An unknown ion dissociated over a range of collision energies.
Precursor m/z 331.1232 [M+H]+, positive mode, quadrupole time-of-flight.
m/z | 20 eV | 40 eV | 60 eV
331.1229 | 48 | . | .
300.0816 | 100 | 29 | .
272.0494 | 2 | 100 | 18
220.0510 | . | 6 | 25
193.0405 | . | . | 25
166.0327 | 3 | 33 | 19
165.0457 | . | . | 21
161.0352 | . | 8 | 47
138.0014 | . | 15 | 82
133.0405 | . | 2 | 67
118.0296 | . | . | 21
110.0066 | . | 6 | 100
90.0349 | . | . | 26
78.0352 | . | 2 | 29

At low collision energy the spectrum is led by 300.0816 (C15H14N3O2S+); at high energy, 110.0066 (C5H4NS+) takes over.
Fragments	300.0816 C15H14N3O2S+; 272.0494 C13H10N3O2S+; 220.0510 C13H6N3O+; 193.0405 C12H5N2O+; 166.0327 C8H8NOS+; 165.0457 C11H5N2+; 161.0352 C8H5N2O2+; 138.0014 C6H4NOS+
Formula	C16H18N4O2S
Smiles	c1c(NC(=O)NC)cccc1NC(=O)c1ccc(SCC)nc1
